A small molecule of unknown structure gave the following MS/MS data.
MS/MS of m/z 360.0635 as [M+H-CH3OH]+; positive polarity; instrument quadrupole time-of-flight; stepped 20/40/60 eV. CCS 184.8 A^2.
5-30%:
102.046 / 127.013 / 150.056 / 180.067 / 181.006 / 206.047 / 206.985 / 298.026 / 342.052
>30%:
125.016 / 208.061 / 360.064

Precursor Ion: C18H15ClNO5+
Fragments: 342.052 C18H13ClNO4+; 208.061 C10H10NO4+; 125.016 C7H6Cl+
Neutral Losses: H2O (water) to 342.052
Diagnostic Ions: 125.016 = chlorobenzyl
Formula: C19H18ClNO6
Rdbe: 11
Groups: ester; amide; methoxy; benzene ring; aryl chloride
Smiles: COC(=O)c1cc(OC)c(OC)cc1NC(=O)C1Cc2cc(Cl)ccc2O1
